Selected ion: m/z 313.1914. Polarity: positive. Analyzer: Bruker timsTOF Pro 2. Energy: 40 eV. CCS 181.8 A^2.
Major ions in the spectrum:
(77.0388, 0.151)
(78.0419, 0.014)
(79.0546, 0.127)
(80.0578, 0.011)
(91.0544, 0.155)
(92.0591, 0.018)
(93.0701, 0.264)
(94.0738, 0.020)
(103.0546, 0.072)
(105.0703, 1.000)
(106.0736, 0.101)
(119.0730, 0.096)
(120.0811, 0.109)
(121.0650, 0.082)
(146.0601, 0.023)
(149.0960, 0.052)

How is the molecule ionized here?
[M+H]+
Composition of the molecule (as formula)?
C19H24N2O2
Structure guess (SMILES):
c1cc(CNC(=O)NCc2ccc(C)cc2)ccc1COCC
